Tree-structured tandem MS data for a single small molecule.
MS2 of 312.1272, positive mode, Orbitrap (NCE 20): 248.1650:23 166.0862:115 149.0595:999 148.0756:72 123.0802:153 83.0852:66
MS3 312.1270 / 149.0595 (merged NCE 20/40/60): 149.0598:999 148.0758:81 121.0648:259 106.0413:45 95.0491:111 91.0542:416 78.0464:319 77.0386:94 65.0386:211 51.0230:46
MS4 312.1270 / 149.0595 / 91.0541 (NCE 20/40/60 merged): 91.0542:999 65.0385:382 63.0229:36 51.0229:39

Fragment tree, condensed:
C15H22NO4S+, minus C6H13NO2S gives C9H9O2+, minus C2H2O2 gives C7H7+
How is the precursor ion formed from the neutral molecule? [M+H]+. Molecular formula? C15H21NO4S. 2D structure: COc1ccc(C(=O)NS(=O)(=O)C2CCCCC2)c(C)c1.
